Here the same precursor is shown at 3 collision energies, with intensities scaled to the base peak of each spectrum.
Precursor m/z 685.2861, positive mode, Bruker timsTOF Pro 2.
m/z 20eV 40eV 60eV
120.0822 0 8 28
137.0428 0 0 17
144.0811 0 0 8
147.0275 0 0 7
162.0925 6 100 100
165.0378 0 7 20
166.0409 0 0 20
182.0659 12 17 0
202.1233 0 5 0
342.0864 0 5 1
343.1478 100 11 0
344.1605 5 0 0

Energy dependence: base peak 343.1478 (C19H23N2O2S+) at low CE -> 162.0925 (C10H12NO+) at high CE.
{"adduct": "[2M+H]+", "fragments": "343.1478 C19H23N2O2S+; 165.0378 C9H9OS+; 162.0925 C10H12NO+; 137.0428 C8H9S+; 120.0822 C8H10N+", "formula": "C19H22N2O2S", "smiles": "CC(=O)Nc1cccc(C(C)NC(=O)C2CC2c2ccc(C)s2)c1"}
